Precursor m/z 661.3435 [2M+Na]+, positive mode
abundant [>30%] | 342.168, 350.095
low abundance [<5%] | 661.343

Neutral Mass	319.1784
Formula	C18H25NO4
Instrument	Bruker timsTOF Pro 2
Collision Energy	20 eV
Ccs	256.6
